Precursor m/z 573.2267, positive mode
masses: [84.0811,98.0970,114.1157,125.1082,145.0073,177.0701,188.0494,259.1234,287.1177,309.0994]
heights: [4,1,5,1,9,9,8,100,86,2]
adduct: [2M+H]+
neutral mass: 286.1100
formula: C11H18N4O3S
precursor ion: C22H37N8O6S2+
fragments: 145.0073 C4H5N2O2S+, 114.1157 C6H14N2+, 84.0811 C5H10N+
name: 4-[(1-methyl-1H-pyrazol-4-yl)sulfonyl]-3-(propan-2-yl)piperazin-2-one
smiles: CC(C)C1C(=O)NCCN1S(=O)(=O)c1cnn(C)c1
instrument: Bruker timsTOF Pro 2
collision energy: stepped 20/40/60 eV
ccs: 227.8
